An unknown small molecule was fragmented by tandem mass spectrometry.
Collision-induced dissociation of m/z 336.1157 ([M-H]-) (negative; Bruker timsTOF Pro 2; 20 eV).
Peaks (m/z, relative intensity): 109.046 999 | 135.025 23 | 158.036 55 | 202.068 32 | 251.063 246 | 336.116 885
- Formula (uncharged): C19H16FN3O2
- Translate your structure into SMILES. O=C(Cc1cccc(F)c1)Nc1cccc(-c2noc(C3CC3)n2)c1
